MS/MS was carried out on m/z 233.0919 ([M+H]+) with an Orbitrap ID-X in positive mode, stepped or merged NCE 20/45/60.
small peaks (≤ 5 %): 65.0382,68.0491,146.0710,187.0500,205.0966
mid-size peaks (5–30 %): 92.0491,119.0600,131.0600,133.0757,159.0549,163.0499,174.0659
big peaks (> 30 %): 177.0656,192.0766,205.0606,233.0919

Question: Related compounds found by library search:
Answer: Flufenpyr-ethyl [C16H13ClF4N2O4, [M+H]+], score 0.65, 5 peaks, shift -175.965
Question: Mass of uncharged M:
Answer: 232.0848
Question: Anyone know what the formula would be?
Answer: C12H12N2O3
Question: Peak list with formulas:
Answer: 205.0606 C10H9N2O3+; 177.0656 C9H9N2O2+; 133.0757 C8H9N2+
Question: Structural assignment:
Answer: CCn1c(=O)c(C)nc2cc(C(=O)O)ccc21
